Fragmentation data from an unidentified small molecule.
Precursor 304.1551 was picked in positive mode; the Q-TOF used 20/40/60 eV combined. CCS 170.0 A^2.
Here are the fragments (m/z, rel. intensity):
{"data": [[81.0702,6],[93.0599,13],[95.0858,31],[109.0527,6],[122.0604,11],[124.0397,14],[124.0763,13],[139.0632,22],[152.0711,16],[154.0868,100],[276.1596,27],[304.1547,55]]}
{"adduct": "[M+H]+", "neutral_mass": "303.1471", "precursor_ion": "C17H22NO4+", "fragments": "276.1596 C16H22NO3+; 154.0868 C8H12NO2+; 152.0711 C8H10NO2+; 139.0632 C7H9NO2+; 95.0858 C7H11+", "neutral_losses": "CO (carbon monoxide) to 276.1596", "formula": "C17H21NO4", "rdbe": "8", "groups": "imide, methoxy, benzene ring", "smiles": "COc1ccc(N2C(=O)CC3(CCCCC3)C2=O)c(OC)c1"}
